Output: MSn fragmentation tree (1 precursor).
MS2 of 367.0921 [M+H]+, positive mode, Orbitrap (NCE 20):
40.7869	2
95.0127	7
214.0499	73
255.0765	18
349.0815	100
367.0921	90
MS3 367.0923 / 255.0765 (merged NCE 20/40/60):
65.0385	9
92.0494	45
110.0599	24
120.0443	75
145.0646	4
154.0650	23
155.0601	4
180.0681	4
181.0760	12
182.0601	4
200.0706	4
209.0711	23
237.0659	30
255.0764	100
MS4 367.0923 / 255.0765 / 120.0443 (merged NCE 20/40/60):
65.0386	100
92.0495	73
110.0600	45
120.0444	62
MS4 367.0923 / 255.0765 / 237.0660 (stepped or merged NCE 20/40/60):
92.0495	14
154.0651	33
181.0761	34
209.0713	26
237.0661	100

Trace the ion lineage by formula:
C19H15N2O6+, minus C5H4O3 gives C14H11N2O3+, minus C7H5NO2 gives C7H6NO+
C19H15N2O6+, minus C5H4O3 gives C14H11N2O3+, minus H2O gives C14H9N2O2+
formula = C19H14N2O6
class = Benzenoids > Benzene and substituted derivatives > Anilides
smiles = O=C(Nc1ccc(O)c(C(=O)O)c1)c1cccc(NC(=O)c2ccco2)c1
